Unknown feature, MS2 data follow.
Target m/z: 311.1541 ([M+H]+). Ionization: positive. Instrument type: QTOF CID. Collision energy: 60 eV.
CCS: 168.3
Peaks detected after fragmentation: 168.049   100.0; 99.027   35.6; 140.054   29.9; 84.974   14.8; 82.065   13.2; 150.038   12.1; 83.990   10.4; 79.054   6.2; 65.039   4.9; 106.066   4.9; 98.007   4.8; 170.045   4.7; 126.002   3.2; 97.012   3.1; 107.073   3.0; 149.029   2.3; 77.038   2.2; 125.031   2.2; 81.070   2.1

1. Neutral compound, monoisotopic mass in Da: 310.1463
2. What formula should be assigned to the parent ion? C14H23N4O2S+
3. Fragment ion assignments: 168.049 C8H10NOS+, 150.038 C8H8NS+, 140.054 C7H10NS+, 83.990 C3H2NS+, 82.065 C5H8N+
4. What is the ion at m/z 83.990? C3H2NS+
5. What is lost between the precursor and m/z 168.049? C6H13N3O
6. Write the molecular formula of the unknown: C14H22N4O2S
7. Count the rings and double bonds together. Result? 6
8. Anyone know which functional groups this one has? amide, urea, piperidine, thiazole
9. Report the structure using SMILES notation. CC(C)Cc1nc(C(=O)N2CCC(NC(N)=O)CC2)cs1
